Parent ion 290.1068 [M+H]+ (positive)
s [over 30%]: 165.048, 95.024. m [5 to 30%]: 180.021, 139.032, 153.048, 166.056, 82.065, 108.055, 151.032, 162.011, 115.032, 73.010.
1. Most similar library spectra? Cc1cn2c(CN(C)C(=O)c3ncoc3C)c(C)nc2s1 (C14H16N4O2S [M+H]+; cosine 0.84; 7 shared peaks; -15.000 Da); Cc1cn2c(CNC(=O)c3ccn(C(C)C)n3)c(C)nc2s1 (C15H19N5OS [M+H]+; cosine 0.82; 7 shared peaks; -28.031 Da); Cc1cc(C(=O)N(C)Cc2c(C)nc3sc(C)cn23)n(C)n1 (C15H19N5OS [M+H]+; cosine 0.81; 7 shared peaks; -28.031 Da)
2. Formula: C13H15N5OS
3. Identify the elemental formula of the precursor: C13H16N5OS+
4. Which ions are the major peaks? 165.048 C8H9N2S+, 139.032 C6H7N2S+, 95.024 C4H3N2O+
5. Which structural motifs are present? amide; imidazole; pyrazole; thiazole
6. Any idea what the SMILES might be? Cc1cn2c(CN(C)C(=O)c3cn[nH]c3)c(C)nc2s1
7. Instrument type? Orbitrap ID-X
8. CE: 60% (normalized)
